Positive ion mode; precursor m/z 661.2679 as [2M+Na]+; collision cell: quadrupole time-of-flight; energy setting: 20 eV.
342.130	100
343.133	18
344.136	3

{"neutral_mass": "319.1395", "formula": "C15H20F3NO3", "precursor_ion": "C30H40F6N2NaO6+"}
